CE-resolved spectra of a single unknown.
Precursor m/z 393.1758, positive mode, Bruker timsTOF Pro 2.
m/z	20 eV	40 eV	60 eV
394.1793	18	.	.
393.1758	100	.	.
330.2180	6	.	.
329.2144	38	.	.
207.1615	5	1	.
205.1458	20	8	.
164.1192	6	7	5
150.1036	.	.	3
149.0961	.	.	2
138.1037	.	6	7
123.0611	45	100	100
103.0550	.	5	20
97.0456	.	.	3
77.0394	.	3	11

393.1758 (C19H26FN4O2S+) is most intense at low collision energy but is overtaken by 123.0611 (C8H8F+) at high collision energy.
Fragmented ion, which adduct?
[M+H]+
Fragment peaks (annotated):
123.0611 C8H8F+
Proposed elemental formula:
C19H25FN4O2S
Canonical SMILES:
Cc1ccc(CS(=O)(=O)N2CCN(c3nccc(C(C)C)n3)CC2)cc1F
